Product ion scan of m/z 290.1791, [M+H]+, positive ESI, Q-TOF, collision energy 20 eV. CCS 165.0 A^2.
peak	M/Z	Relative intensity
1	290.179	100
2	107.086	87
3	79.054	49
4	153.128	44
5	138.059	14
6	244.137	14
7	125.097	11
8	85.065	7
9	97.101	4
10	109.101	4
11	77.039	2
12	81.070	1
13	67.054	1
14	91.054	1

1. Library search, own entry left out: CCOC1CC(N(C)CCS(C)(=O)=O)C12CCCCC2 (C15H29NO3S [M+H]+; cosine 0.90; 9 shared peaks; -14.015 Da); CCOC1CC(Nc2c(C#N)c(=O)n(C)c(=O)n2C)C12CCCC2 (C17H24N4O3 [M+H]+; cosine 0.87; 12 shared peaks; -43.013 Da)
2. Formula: C14H27NO3S
3. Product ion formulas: 153.128 C10H17O+, 107.086 C8H11+, 79.054 C6H7+
4. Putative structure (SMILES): CCOC1CC(N(C)CCS(C)(=O)=O)C12CCCC2
5. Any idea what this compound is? 3-ethoxy-N-(2-methanesulfonylethyl)-N-methylspiro[3.4]octan-1-amine
